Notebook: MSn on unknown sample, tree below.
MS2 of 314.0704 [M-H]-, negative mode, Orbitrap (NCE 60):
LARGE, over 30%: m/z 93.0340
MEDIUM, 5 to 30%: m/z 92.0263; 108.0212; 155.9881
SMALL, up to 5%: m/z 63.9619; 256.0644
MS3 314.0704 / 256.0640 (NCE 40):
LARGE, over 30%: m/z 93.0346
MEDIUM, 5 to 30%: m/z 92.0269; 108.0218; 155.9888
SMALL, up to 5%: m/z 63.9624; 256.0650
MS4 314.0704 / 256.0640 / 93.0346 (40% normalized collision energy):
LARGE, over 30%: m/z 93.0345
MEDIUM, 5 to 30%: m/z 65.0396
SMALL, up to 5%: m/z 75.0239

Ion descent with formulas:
C13H16NO6S-, minus C2H2O2 gives C11H14NO4S-, minus C5H9NO3S gives C6H5O-
Neutral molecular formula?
C13H17NO6S
Enter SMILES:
CC1(NS(=O)(=O)c2ccc(OCC(=O)O)cc2)CCOC1
